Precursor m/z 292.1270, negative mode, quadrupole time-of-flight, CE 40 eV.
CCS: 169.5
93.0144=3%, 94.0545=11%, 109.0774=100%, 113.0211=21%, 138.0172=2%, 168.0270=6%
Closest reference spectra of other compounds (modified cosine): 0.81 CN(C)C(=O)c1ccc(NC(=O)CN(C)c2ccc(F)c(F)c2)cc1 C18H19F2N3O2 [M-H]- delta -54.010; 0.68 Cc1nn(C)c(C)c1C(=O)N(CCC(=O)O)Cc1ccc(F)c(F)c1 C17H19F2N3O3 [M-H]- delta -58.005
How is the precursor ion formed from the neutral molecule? [M-H]-
What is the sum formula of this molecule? C15H17F2N3O
Label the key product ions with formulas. 168.0270 C8H4F2NO-; 113.0211 C6H3F2-; 109.0774 C6H9N2-; 93.0144 C6H2F-
SMILES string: CC(C)c1nccn1CC(=O)NCc1cc(F)cc(F)c1
